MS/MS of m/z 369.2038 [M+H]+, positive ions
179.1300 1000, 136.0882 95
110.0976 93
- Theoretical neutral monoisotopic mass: 368.1961
- Which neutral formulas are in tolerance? C19H24N6O2 (+1.2 ppm), C13H29ClN6O4 (+7.2 ppm), C16H34ClN2O3P (-8.2 ppm); 54 CHNOPSFCl formulas within 10 ppm
- Elemental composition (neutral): C19H24N6O2
- What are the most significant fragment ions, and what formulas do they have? 179.1300 C9H15N4+, 136.0882 C7H10N3+, 110.0976 C7H12N+
- Predicted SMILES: COc1cc(-c2noc(CN3CCCC(Cn4cncn4)C3)n2)ccc1C
- Instrument: Bruker timsTOF Pro 2
- CE: 40 eV
- CCS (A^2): 192.6
